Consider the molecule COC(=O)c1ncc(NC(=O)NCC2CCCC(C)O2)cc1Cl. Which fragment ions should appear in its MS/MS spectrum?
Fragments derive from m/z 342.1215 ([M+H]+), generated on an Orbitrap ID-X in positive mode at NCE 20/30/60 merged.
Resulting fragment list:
127.006 30
145.016 100
155.001 30
170.996 20
173.011 84
198.990 26
310.096 13
328.106 36
